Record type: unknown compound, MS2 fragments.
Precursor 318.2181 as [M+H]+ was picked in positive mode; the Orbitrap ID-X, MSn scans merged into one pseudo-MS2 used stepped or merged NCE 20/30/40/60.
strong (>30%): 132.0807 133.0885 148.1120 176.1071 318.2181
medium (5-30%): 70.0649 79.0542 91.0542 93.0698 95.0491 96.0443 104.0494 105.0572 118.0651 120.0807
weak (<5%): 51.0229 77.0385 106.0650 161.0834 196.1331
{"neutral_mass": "317.2103", "precursor_ion": "C18H28N3O2+", "fragments": "176.1071 C11H14NO+, 148.1120 C10H14N+, 133.0885 C9H11N+, 132.0807 C9H10N+, 104.0494 C7H6N+, 95.0491 C6H7O+, 91.0542 C7H7+, 70.0649 C4H8N+", "formula": "C18H27N3O2", "rdbe": "7", "groups": "amide, pyridine", "smiles": "CCc1nc(C(C)C)ccc1C(=O)N1CCCN(C(C)=O)CC1"}
